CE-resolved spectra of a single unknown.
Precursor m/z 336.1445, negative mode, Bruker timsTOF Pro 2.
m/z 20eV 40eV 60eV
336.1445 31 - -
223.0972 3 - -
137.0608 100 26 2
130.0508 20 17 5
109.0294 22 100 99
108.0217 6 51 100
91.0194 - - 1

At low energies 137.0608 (C8H9O2-) dominates the spectrum; 108.0217 (C6H4O2-) does so at high energies.
Question: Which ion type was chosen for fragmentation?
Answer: [M-H]-
Question: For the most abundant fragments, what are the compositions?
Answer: 137.0608 C8H9O2-; 130.0508 C5H8NO3-; 109.0294 C6H5O2-; 108.0217 C6H4O2-
Question: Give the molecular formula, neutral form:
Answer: C17H23NO6
Question: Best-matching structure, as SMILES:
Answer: C(CCOc1ccccc1OCC)C(=O)N1CCOCC1C(=O)O
